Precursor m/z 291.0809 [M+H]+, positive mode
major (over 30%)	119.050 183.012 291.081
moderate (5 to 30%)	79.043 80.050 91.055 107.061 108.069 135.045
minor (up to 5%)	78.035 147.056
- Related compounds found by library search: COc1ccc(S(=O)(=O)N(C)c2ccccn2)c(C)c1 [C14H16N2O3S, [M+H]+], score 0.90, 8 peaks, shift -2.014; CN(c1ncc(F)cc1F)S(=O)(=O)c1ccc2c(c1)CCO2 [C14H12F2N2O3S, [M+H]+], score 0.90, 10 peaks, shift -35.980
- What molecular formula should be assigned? C14H14N2O3S
- Functional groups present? sulfonamide, benzene ring, pyridine
- Which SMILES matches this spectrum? C1Cc2cc(S(=O)(=O)N(C)c3ccccn3)ccc2O1
- Which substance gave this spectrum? N-methyl-N-(pyridin-2-yl)-2,3-dihydro-1-benzofuran-5-sulfonamide
- MS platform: Bruker timsTOF Pro 2
- Which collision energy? stepped 20/40/60 eV
- Collision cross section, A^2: 161.7
